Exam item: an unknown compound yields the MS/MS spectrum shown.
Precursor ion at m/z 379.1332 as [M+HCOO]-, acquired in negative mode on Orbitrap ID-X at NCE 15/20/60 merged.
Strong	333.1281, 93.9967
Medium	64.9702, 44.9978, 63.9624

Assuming [M+HCOO]-, subtracting the adduct gives 379.1332 - 44.9982 = 334.1350 Da for the neutral.
formula_candidates=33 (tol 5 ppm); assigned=C17H22N2O3S; error=-0.3 ppm; rdbe=8
Taking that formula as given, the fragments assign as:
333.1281 C17H21N2O3S-, loss of formic acid from the adduct (CH2O2)
93.9967 CH4NO2S-, loss of C17H19NO3
64.9702 HO2S-, loss of C18H22N2O3
63.9624 O2S-, loss of C18H23N2O3
Give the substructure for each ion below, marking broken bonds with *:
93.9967 *S(=O)(=O)NC
Conclusion: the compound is CNS(=O)(=O)C1CCN(C(=O)c2ccc3c(c2)CCC=C3)CC1, formula C17H22N2O3S.
